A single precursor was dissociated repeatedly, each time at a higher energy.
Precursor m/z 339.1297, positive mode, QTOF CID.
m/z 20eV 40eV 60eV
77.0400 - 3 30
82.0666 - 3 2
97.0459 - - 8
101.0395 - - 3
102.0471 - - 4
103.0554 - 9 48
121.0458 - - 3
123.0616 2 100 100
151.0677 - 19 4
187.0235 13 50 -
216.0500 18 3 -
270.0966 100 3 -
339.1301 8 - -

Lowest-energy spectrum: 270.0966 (C13H17FNO2S+) on top. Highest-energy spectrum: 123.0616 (C8H8F+) on top.
1. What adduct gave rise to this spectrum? [M+H]+
2. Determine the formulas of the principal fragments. 270.0966 C13H17FNO2S+; 216.0500 C9H11FNO2S+; 187.0235 C8H8FO2S+; 123.0616 C8H8F+
3. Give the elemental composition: C15H19FN4O2S
4. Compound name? 1-(4-fluoro-3,5-dimethylbenzenesulfonyl)-3-(1H-1,2,3-triazol-1-yl)piperidine
5. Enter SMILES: Cc1cc(S(=O)(=O)N2CCCC(n3ccnn3)C2)cc(C)c1F
